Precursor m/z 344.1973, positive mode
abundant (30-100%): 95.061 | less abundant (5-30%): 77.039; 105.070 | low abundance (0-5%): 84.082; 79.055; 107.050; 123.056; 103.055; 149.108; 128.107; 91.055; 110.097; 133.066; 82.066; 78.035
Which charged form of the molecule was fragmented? [M+H]+. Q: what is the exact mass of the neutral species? 343.1896. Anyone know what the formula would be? C19H25N3O3. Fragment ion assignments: 105.070 C8H9+; 95.061 C5H7N2+; 84.082 C5H10N+; 79.055 C6H7+; 77.039 C6H5+. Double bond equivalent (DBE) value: 9. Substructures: amide; benzene ring; morpholine; pyrazole. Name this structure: 1-[2,2-dimethyl-6-(phenoxymethyl)morpholin-4-yl]-2-(5-methyl-1H-pyrazol-3-yl)ethan-1-one. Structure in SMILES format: Cc1cc(CC(=O)N2CC(COc3ccccc3)OC(C)(C)C2)n[nH]1. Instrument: Bruker timsTOF Pro 2. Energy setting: 60 eV. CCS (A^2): 189.3.
